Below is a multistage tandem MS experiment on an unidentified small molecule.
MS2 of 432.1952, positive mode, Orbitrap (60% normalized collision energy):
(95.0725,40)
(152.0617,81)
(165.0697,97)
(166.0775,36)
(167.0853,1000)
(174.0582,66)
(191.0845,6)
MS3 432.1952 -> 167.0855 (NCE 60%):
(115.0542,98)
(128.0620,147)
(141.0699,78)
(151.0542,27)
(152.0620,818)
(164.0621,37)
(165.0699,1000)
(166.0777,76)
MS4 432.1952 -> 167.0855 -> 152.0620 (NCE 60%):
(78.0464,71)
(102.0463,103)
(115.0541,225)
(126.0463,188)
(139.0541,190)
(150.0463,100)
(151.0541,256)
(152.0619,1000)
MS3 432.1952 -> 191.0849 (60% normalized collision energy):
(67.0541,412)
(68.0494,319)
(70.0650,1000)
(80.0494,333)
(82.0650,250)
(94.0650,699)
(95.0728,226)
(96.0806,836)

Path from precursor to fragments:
C22H30N3O4S+ -(C9H19N3O4S)-> C13H11+ -(CH3)-> C12H8+
C22H30N3O4S+ -(C15H15NO2)-> C7H15N2O2S+
- What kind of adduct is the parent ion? [M+H]+
- Elemental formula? C22H29N3O4S
- Translate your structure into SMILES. c1ccc(C(NC(=O)NCC2(OC)CCN(S(C)(=O)=O)CC2)c2ccccc2)cc1
